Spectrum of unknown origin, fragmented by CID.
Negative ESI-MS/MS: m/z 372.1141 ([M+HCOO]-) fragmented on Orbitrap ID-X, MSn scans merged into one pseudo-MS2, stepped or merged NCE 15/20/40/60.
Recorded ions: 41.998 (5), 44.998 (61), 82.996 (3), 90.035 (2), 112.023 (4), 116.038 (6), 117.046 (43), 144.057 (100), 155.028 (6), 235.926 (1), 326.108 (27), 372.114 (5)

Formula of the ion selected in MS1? C17H18N5O3S-. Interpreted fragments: 326.108 C16H16N5OS-, 155.028 C6H7N2OS-, 144.057 C8H6N3-, 112.023 C5H6NS-, 41.998 CNO-. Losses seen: CH2O2 (formic acid from the adduct) to 326.108. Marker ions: 41.998 = cyanate. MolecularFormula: C16H17N5OS. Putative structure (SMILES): O=C(NCCn1cc(-c2ccncc2)cn1)NCc1cccs1.
